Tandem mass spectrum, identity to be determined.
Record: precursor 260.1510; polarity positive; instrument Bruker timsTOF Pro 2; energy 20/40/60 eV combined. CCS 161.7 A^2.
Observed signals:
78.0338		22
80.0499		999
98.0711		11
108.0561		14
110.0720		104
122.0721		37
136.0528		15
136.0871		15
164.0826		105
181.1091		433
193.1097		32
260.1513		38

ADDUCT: [M+H]+
NEUTRAL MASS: 259.1433
PRECURSOR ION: C13H18N5O+
FRAGMENTS: 193.1097 C9H13N4O+, 181.1091 C8H13N4O+, 164.0826 C8H10N3O+, 122.0721 C6H8N3+, 110.0720 C5H8N3+, 80.0499 C5H6N+
FORMULA: C13H17N5O
RDBE: 8
GROUPS: lactam, secondary amine, pyrazole
SMILES: Cn1cc(N2CCC(NCc3cc[nH]c3)C2=O)cn1
